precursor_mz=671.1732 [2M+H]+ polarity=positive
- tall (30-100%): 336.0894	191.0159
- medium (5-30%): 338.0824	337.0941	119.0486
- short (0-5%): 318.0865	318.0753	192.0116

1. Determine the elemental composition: C16H17NO5S
2. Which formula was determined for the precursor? C32H35N2O10S2+
3. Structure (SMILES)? COc1ccc2cc(C(=O)N3CCOCC3CC(=O)O)sc2c1
4. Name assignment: 2-[4-(6-methoxy-1-benzothiophene-2-carbonyl)morpholin-3-yl]acetic acid
5. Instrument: Bruker timsTOF Pro 2
6. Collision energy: 40 eV
7. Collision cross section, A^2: 239.6
